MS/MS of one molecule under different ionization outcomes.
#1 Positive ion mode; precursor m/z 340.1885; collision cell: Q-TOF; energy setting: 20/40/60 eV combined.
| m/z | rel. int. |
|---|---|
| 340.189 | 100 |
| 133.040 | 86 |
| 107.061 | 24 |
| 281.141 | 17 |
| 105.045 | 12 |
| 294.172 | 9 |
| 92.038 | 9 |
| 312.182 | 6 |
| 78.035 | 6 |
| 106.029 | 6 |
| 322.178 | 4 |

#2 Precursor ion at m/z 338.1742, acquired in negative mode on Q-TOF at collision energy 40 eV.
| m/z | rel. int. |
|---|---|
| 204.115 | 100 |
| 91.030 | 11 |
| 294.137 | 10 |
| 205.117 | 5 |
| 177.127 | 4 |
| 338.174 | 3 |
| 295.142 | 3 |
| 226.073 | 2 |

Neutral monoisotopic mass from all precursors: 339.1812 from 340.1885 as [M+H]+, 339.1815 from 338.1742 as [M-H]-.
formula	C17H21N7O
fragments	from the [M+H]+ precursor, 133.040 C7H5N2O+; 107.061 C6H7N2+; 105.045 C6H5N2+; 92.038 C5H4N2+; 78.035 C5H4N+
smiles	Cn1nnc2cc(C(=O)Nc3cc(C4CCCCCC4)[nH]n3)cnc21
